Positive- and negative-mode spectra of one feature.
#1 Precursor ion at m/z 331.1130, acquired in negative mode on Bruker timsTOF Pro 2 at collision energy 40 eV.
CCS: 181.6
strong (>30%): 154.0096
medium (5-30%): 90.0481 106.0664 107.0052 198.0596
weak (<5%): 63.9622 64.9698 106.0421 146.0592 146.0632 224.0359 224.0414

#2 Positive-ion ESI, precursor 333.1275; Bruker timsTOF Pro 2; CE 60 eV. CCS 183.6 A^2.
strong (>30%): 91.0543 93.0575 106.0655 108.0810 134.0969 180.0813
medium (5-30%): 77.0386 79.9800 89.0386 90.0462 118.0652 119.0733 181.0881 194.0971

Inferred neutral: 332.1203 from 331.1130 as [M-H]-; 332.1202 from 333.1275 as [M+H]+
1. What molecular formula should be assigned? C17H20N2O3S
2. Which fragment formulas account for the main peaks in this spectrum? from the [M-H]- precursor, 198.0596 C9H12NO2S-, 154.0096 C7H6O2S-, 107.0052 C2H5NO2S-, 106.0664 C7H8N-, 90.0481 C7H6-
3. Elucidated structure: CCNS(=O)(=O)c1ccc(CC(=O)Nc2ccccc2C)cc1
